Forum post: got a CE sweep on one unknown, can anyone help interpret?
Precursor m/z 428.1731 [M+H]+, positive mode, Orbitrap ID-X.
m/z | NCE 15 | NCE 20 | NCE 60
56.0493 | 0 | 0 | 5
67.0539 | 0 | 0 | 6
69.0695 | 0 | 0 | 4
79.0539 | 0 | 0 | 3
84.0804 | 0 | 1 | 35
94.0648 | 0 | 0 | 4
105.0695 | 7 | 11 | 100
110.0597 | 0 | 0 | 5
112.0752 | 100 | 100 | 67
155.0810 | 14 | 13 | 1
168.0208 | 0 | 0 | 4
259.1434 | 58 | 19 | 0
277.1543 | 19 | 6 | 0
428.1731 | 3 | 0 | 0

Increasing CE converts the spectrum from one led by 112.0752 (C6H10NO+) to one led by 105.0695 (C8H9+).
{"fragments": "259.1434 C15H19N2O2+, 155.0810 C7H11N2O2+, 112.0752 C6H10NO+, 105.0695 C8H9+, 84.0804 C5H10N+", "formula": "C23H26ClN3O3", "class": "Organoheterocyclic compounds > Benzoxazines", "smiles": "CC(NC(=O)C1CCN(C(=O)N2CCOc3ccc(Cl)cc32)CC1)c1ccccc1", "name": "1-(6-CHLORO-3,4-DIHYDRO-2H-1,4-BENZOXAZINE-4-CARBONYL)-N-(1-PHENYLETHYL)PIPERIDINE-4-CARBOXAMIDE"}
